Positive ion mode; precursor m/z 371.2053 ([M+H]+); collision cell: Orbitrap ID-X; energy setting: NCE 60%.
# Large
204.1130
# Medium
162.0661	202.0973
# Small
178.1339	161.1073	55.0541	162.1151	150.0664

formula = C18H25F3N4O
smiles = FC(F)(F)C1CCC(NC(=O)NCc2ccnc(N3CCCC3)c2)CC1
